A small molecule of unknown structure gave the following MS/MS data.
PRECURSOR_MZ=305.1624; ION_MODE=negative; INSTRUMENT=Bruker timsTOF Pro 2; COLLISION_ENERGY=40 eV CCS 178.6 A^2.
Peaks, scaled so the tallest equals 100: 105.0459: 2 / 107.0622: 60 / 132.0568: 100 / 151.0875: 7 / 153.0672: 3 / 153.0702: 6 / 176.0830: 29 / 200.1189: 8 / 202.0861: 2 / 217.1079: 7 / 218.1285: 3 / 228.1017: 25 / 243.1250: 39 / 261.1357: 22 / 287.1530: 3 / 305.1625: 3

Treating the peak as [M-H]- leaves a neutral of 305.1624 + 1.0073 = 306.1697 Da.
Mass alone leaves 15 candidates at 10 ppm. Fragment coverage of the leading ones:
C15H22N4O3 +1.6 ppm, 100%
C13H27N2O4P -3.8 ppm, 63%
C9H23N8O2P +5.0 ppm, 59%
C13H19FN8 -6.5 ppm, 91%
C15H22N4O3 accounts for m/z 261.1357 as C13H17N4O2-, something the runner-up C13H19FN8 cannot do.
Note: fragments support C15H22N4O3 best. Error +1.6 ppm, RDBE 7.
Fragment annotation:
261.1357 C13H17N4O2-, loss of C2H4O
243.1250 C13H15N4O-, loss of C2H6O2
218.1285 C12H16N3O-, loss of C3H5NO2
217.1079 C11H13N4O-, loss of C4H8O2
200.1189 C12H14N3-, loss of C3H7NO3
176.0830 C9H10N3O-, loss of C6H11NO2
151.0875 C8H11N2O-, loss of C7H10N2O2
132.0568 C7H6N3-, loss of C8H15NO3
107.0622 C6H7N2-, loss of C9H14N2O3
Conclusion: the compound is CC1Cc2c(C(=O)N3CCNC(=O)C3(C)C)n[nH]c2C(C)O1, formula C15H22N4O3.
